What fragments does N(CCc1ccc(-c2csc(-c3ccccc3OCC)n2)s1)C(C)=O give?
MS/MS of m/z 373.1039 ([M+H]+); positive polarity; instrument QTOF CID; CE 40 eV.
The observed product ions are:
316.064	9
314.067	63	C17H16NOS2+
303.064	7	C15H15N2OS2+
302.066	12	C16H16NOS2+
288.032	11
286.035	100	C15H12NOS2+
285.028	53	C15H11NOS2+
274.035	12	C14H12NOS2+
273.027	8	C14H11NOS2+
272.020	8	C14H10NOS2+
166.999	24
134.019	14
Collision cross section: 183.6
